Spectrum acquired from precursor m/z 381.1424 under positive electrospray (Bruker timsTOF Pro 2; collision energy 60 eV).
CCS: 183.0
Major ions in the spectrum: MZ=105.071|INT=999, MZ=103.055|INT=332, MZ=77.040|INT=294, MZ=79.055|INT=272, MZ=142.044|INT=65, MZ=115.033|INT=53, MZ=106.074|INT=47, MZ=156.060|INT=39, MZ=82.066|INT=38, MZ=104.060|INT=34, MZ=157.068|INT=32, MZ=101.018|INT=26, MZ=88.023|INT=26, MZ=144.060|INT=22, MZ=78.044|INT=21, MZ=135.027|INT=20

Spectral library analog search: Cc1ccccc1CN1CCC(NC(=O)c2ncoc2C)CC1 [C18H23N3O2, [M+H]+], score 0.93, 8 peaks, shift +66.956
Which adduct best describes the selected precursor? [M+H]+
Based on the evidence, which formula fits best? C17H24N4O2S2
Major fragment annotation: 156.060 C6H10N3S+; 142.044 C5H8N3S+; 115.033 C4H7N2S+; 105.071 C8H9+; 103.055 C8H7+; 82.066 C5H8N+; 79.055 C6H7+; 77.040 C6H5+
Lost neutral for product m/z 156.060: C11H15NO2S
Informative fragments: 77.040 = phenyl
What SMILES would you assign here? CCc1nsc(N2CCCN(S(=O)(=O)CCc3ccccc3)CC2)n1
